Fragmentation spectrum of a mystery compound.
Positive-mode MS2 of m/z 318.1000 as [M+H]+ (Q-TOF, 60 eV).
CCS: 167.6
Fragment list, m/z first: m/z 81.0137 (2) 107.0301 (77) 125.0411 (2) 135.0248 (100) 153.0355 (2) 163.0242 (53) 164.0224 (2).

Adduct [M+H]+ -> M = 318.1000 - 1.0073 = 317.0927 Da
Of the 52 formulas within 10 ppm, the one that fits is C14H12FN5O3 (+1.0 ppm, RDBE 11).
Interpreting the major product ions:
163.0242 C6H3N4O2+, loss of C8H10FNO
135.0248 C8H4FO+, loss of C6H9N5O2
107.0301 C7H4F+, loss of C7H9N5O3
Observed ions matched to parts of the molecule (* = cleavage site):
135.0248 *c1ccc(F)c2occc12
In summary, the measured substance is O=C(c1ccc(F)c2occc12)N1CCOCC1c1nnn[nH]1, of composition C14H12FN5O3.
